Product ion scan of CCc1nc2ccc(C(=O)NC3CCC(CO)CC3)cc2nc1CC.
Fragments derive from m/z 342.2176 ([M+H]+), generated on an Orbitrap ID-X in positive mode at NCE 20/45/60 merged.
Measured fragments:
342.218 100 C20H28N3O2+
213.102 98 C13H13N2O+
230.129 43 C13H16N3O+
187.123 43 C12H15N2+
215.106 26
95.085 19 C7H11+
185.107 17 C12H13N2+
67.054 10 C5H7+
